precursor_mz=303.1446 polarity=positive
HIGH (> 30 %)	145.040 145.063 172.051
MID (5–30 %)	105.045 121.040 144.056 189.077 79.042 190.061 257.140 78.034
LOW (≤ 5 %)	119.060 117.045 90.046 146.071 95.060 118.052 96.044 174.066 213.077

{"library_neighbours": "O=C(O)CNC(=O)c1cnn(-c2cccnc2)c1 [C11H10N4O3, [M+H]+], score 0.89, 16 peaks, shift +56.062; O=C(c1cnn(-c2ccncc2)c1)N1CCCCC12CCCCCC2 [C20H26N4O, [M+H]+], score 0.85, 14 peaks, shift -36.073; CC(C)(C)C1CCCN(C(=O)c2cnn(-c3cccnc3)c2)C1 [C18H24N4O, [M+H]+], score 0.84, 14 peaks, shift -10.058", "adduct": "[M+H]+", "candidate_formulas": "C11H22F3N2O2P (+0.7 ppm), C15H18N4O3 (-1.9 ppm), C10H21F3N4OS (-4.9 ppm); 17 CHNOPSFCl formulas within 5 ppm", "formula": "C15H18N4O3", "precursor_ion": "C15H19N4O3+", "fragments": "172.051 C9H6N3O+, 145.063 C8H7N3+, 144.056 C8H6N3+", "groups": "carboxylic acid; amide; pyridine; pyrazole", "smiles": "CCC(C)C(NC(=O)c1cnn(-c2cccnc2)c1)C(=O)O", "instrument": "Orbitrap ID-X", "collision_energy": "NCE 60"}
